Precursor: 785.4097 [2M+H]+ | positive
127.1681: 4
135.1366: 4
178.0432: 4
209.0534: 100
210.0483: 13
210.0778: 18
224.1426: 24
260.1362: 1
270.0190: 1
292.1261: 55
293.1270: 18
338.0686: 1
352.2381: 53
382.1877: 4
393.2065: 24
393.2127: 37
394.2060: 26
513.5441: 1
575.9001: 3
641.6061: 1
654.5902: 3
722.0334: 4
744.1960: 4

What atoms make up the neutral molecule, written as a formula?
C20H26F2N4O2
Can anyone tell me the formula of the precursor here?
C40H53F4N8O4+
SMILES:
CC1CN(C2CCN(C(=O)c3ccc4c(c3)nc(C(F)F)n4C)CC2)CCO1
Instrument:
Bruker timsTOF Pro 2
Collision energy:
60 eV
Collision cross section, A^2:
270.0
